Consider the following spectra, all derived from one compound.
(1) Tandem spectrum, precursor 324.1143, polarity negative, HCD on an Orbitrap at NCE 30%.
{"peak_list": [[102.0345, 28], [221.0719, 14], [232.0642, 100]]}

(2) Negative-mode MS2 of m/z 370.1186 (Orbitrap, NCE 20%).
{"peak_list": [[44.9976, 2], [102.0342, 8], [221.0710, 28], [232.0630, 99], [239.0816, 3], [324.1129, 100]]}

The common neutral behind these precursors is 325.1216 from 324.1143 as [M-H]-, 325.1204 from 370.1186 as [M+HCOO]-.
Question: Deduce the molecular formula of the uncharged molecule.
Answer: C21H15N3O
Question: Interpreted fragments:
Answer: from the [M-H]- precursor, 232.0642 C15H8N2O-, 221.0719 C14H9N2O-, 102.0345 C7H4N-
Question: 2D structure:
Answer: c1(C(=O)Nc2ccccc2)ccccc1N=Cc1ccc(C#N)cc1
